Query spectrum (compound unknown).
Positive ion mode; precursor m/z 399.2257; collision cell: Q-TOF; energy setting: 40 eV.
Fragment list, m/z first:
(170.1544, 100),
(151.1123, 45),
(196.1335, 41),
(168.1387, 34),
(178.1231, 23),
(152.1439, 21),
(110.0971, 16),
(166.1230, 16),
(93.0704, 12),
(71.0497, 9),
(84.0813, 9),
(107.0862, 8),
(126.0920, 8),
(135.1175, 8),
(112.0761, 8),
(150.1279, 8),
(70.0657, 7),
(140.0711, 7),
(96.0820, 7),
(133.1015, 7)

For [M+H]+ the neutral molecule weighs 399.2257 - 1.0073 = 398.2184.
formula_candidates=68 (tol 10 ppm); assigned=C21H29F3N2O2; error=+0.8 ppm; rdbe=7
Working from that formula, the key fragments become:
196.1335 C11H18NO2+, loss of C10H12F3N
178.1231 C11H16NO+, loss of C10H14F3NO
170.1544 C10H20NO+, loss of C11H10F3NO
168.1387 C10H18NO+, loss of C11H12F3NO
151.1123 C10H15O+, loss of C11H15F3N2O
Suggested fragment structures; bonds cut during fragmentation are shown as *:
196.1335 *C(=O)N1CCCC(C2CCCCO2)C1
170.1544 *N1CCCC(C2CCCCO2)C1
168.1387 *N1CCCC(C2CCCCO2)C1
151.1123 *CCCC(C*)C1CCCCO1
Hence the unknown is O=C(NCC(Cc1ccccc1)C(F)(F)F)N1CCCC(C2CCCCO2)C1, corresponding to C21H29F3N2O2.
